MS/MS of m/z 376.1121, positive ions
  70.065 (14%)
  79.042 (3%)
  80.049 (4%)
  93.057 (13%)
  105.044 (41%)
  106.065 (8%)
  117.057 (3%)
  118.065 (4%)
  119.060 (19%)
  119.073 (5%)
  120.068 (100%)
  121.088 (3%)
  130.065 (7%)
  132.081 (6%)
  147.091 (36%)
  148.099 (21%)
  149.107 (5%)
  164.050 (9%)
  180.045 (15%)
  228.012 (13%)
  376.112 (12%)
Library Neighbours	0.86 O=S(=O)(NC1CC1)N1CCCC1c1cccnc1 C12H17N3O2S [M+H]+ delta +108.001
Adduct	[M+H]+
Candidate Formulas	C16H20F3N3S2 (-0.7 ppm), C18H18FN3O3S (-1.2 ppm), C10H22N3O10P (+1.4 ppm), C11H18N7O6P (-2.1 ppm), C11H21ClF2N5O3P (+2.6 ppm); 62 CHNOPSFCl formulas within 5 ppm
Formula	C18H18FN3O3S
Smiles	O=C1CCc2cc(S(=O)(=O)N3CCCC3c3cccnc3)c(F)cc2N1
Instrument	Orbitrap ID-X
Collision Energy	NCE 45
